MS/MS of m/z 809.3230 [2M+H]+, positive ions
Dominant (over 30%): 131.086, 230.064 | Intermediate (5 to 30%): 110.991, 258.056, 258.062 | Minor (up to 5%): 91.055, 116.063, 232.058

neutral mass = 404.1558
formula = C24H24N2O2S
precursor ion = C48H49N4O4S2+
rdbe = 14
smiles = O=C(NC(Cc1ccccc1)C(=O)NC1CCCc2ccccc21)c1cccs1
name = 3-phenyl-N-(1,2,3,4-tetrahydronaphthalen-1-yl)-2-[(thiophen-2-yl)formamido]propanamide
instrument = Bruker timsTOF Pro 2
collision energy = 60 eV
ccs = 277.4
